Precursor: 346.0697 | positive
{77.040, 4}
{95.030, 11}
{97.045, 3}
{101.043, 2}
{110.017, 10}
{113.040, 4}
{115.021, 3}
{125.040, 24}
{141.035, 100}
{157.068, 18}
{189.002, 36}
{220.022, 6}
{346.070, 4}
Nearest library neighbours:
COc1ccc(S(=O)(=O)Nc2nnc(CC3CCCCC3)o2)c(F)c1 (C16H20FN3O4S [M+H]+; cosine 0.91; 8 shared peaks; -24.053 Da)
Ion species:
[M+H]+
Give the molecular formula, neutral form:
C13H16FN3O3S2
What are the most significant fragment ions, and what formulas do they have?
189.002 C7H6FO3S+, 125.040 C7H6FO+, 95.030 C6H4F+
Best-matching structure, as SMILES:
COc1ccc(S(=O)(=O)Nc2nnc(C(C)(C)C)s2)c(F)c1
Which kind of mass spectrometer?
Bruker timsTOF Pro 2
Energy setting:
40 eV
Collision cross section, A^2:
175.1
